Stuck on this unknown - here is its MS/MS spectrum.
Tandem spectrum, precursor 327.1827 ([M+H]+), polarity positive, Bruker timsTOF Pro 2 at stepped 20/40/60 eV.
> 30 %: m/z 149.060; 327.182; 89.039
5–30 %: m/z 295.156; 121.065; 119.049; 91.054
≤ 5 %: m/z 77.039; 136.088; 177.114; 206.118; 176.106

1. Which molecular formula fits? C18H22N4O2
2. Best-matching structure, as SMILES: COCc1cccc(C(=O)N2CCCN(c3ncccn3)CC2)c1
